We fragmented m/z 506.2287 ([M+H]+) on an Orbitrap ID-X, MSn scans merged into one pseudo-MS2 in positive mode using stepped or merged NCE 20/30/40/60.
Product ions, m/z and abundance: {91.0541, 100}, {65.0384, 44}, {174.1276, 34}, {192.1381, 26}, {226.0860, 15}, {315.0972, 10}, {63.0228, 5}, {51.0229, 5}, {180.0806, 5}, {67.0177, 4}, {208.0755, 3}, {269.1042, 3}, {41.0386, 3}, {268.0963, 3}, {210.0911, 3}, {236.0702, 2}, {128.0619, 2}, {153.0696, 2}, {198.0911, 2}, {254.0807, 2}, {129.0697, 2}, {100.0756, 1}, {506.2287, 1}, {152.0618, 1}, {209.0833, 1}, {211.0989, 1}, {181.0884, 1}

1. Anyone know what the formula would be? C28H31N3O6
2. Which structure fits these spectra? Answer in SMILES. COC(=O)C1=C(C)NC(C)=C(C(=O)OC2CCCN(Cc3ccccc3)C2)C1c1cccc([N+](=O)[O-])c1
3. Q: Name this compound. Benidipine
